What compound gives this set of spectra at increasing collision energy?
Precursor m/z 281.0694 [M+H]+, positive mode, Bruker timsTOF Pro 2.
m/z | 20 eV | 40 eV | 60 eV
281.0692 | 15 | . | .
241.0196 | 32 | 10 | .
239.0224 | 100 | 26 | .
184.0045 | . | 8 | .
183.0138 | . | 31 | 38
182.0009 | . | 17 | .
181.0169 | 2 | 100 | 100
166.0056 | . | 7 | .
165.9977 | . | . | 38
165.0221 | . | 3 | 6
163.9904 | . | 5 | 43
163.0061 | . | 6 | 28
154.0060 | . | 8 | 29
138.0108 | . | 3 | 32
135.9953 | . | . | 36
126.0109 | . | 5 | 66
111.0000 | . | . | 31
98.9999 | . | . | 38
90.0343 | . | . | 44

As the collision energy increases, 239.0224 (C10H8ClN2O3+) gives way to 181.0169 (C8H6ClN2O+) as the dominant ion.
- Fragment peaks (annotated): 239.0224 C10H8ClN2O3+, 181.0169 C8H6ClN2O+, 163.9904 C8H3ClNO+, 163.0061 C8H4ClN2+
- State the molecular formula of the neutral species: C13H13ClN2O3
- SMILES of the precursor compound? Clc1ccc2ncn(CC(=O)OC(C)C)c(=O)c2c1
